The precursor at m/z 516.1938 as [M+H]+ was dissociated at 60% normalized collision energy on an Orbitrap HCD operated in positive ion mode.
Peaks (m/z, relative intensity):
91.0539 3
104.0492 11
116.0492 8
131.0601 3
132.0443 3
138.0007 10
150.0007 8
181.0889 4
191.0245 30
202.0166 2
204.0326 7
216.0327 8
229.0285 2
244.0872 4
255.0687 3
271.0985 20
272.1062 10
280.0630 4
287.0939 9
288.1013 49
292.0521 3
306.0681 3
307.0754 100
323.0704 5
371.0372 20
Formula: C24H30ClN7O2S
What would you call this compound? Dubermatinib
Deduced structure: CN1CCN(Cc2ccc(Nc3ncc(Cl)c(Nc4ccccc4S(=O)(=O)N(C)C)n3)cc2)CC1
